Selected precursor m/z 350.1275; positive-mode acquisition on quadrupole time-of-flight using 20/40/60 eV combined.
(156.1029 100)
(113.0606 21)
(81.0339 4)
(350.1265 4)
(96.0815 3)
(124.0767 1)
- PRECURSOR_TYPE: [M+H]+
- Monoisotopic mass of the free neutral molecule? 349.1193
- Formulas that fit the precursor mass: C17H20ClN3O3 (+2.6 ppm), C16H20N3O4P (+3.1 ppm), C11H22ClF2N3O5 (-4.0 ppm), C14H24Cl2F3NO (+4.4 ppm), C9H25Cl2N7OS (-4.6 ppm); 81 CHNOPSFCl formulas within 10 ppm
- Formula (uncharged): C17H20ClN3O3
- Translate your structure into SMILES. COC(=O)C1CCN(CCc2nc(-c3cccc(Cl)c3)no2)CC1
